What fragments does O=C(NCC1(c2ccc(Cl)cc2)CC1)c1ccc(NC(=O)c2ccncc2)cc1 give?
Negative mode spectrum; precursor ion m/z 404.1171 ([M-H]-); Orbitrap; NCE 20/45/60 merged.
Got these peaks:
ProductMz: 41.998 92.050 118.029 122.024 161.035 196.064 197.071 206.037 240.077 252.077 325.074 404.116
Relative: 13 12 5 5 7 18 6 5 8 9 21 100
